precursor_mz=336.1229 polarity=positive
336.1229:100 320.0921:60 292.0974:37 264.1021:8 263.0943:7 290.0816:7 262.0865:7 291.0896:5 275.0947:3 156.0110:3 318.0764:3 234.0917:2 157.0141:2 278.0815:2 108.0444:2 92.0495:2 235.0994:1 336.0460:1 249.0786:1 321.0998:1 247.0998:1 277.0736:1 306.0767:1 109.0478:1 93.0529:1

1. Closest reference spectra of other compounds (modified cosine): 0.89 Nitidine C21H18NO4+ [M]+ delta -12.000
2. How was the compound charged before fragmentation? [M]+
3. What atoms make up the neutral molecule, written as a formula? C20H18NO4+
4. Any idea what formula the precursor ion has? C20H18NO4+
5. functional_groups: methoxy; benzene ring; pyridine
6. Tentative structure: COc1cc2c(cc1OC)-c1cc3ccc4c(c3c[n+]1CC2)OCO4
7. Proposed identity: Epiberberine
8. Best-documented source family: Ranunculaceae
9. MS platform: Orbitrap ID-X
10. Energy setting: NCE 20/60 merged
